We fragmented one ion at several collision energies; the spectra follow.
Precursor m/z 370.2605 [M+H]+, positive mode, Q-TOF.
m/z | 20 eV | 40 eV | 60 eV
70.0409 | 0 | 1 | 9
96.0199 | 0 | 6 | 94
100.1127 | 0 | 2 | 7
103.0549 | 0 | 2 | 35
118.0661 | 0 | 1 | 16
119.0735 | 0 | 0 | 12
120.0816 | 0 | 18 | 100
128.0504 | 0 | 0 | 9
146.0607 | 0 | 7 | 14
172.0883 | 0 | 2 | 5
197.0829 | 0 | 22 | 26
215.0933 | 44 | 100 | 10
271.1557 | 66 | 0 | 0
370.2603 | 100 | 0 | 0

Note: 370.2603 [C21H32N5O+] is the top peak at low CE, replaced by 120.0816 [C8H10N+] once the energy is high.
fragments: 271.1557 C15H19N4O+, 215.0933 C11H11N4O+, 197.0829 C11H9N4+, 146.0607 C9H8NO+, 120.0816 C8H10N+, 119.0735 C8H9N+, 118.0661 C8H8N+, 103.0549 C8H7+
formula: C21H31N5O
smiles: CC1CCN(C(CNC(=O)c2ncn(C(C)(C)C)n2)c2ccccc2)CC1
name: 1-tert-butyl-N-[2-(4-methylpiperidin-1-yl)-2-phenylethyl]-1H-1,2,4-triazole-3-carboxamide
